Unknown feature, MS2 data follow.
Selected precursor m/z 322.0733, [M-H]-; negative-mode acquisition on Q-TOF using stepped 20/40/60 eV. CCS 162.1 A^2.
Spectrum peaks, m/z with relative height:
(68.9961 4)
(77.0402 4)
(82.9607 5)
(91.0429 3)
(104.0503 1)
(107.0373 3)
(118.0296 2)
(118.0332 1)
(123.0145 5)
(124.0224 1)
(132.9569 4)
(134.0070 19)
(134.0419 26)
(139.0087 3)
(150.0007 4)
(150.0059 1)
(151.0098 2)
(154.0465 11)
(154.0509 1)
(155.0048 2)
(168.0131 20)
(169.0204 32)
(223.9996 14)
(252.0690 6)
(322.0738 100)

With [M-H]- as the ion type, we get M = 322.0733 + 1.0073 = 323.0806.
Even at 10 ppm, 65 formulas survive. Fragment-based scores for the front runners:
C13H16F3NO3S +0.9 ppm, 100%
C11H13N7O3S +1.6 ppm, 92%
C9H18N5O4PS -3.5 ppm, 95%
C16H15F2NO2S +4.4 ppm, 95%
C10H17N3O7S +5.7 ppm, 92%
The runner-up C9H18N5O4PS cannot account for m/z 68.9961, which C13H16F3NO3S explains as CF3-.
C13H16F3NO3S accounts for the largest share of fragment intensity and is selected (+0.9 ppm, RDBE 5).
Taking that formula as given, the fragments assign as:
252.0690 C12H14NO3S-, loss of CHF3
223.9996 C7H5F3NO2S-, loss of C6H10O
169.0204 C7H7NO2S-, loss of C6H8F3O
132.9569 CF3O2S-, loss of C12H15NO
123.0145 C6H5NS-, loss of C7H10F3O3
77.0402 C6H5-, loss of C7H10F3NO3S
68.9961 CF3-, loss of C12H15NO3S
Which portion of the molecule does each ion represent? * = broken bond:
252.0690 *S(=O)(=O)c1ccccc1NCC1(O)CCCC1
223.9996 *Nc1ccccc1S(=O)(=O)C(F)(F)F
169.0204 *CNc1ccccc1S(*)(=O)=O
132.9569 *S(=O)(=O)C(F)(F)F
Correct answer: O=S(=O)(c1ccccc1NCC1(O)CCCC1)C(F)(F)F with formula C13H16F3NO3S
